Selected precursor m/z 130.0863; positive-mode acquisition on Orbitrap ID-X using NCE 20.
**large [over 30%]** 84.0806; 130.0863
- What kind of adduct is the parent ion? [M+H]+
- Candidate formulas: C6H11NO2 (+0.3 ppm)
- Which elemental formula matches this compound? C6H11NO2
- Ion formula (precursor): C6H12NO2+
- For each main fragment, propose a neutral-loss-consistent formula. 84.0806 C5H10N+
- What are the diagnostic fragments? 84.0806 = tetrahydropyridinium (piperidine type)
- Report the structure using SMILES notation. O=C(O)C1CCCCN1
- Any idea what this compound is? L-pipecolate
